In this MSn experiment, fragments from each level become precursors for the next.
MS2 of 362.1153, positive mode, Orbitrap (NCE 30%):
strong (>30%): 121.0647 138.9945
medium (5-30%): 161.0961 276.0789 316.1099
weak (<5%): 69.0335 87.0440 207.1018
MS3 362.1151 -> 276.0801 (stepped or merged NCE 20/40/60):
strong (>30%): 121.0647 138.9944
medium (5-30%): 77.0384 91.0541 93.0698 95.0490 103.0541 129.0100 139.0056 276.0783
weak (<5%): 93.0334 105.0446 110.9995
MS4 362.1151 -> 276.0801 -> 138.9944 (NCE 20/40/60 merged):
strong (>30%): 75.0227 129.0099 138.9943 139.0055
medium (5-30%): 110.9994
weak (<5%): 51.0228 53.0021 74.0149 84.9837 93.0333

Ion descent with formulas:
C19H21ClNO4+ -(C4H6O2)-> C15H15ClNO2+ -(C8H11NO)-> C7H4ClO+
ADDUCT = [M+H]+
FORMULA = C19H20ClNO4
CLASS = Phenoxyacetic acid derivatives
SMILES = CC(C)(Oc1ccc(CCNC(=O)c2ccc(Cl)cc2)cc1)C(=O)O
NAME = bezafibrate
